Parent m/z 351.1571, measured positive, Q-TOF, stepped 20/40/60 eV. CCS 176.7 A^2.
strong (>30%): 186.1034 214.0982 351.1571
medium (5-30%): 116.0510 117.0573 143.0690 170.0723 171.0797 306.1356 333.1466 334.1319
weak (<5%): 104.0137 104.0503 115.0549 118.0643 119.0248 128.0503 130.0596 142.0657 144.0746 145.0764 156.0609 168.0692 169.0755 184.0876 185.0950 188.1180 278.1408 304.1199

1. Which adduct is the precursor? [M+H]+
2. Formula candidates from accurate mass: C17H22F4O3 (-2.0 ppm), C18H18N6O2 (+2.0 ppm), C17H28ClFO2S (+4.5 ppm), C13H24FN4O4P (-6.0 ppm); 73 CHNOPSFCl formulas within 10 ppm
3. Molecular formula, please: C18H18N6O2
4. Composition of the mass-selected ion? C18H19N6O2+
5. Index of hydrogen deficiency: 13
6. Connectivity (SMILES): Cc1nn(C)c2nc(C3CC3)cc(C(=O)Nc3cccc(C(N)=O)n3)c12
